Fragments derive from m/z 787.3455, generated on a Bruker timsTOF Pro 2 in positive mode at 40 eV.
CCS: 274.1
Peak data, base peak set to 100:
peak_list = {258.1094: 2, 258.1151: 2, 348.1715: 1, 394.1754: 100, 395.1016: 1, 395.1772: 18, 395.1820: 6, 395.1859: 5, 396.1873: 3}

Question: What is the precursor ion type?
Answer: [2M+H]+
Question: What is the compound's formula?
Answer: C22H23N3O4
Question: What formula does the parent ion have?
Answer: C44H47N6O8+
Question: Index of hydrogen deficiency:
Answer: 13
Question: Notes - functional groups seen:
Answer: tertiary amine; aniline nitrogen; nitro; benzene ring; piperazine
Question: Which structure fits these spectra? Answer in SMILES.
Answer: Cc1ccc2c(CN3CCN(c4ccccc4[N+](=O)[O-])CC3)cc(=O)oc2c1C
